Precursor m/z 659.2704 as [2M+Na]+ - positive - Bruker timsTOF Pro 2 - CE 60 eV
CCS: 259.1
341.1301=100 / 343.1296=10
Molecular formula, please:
C17H22N2O2S
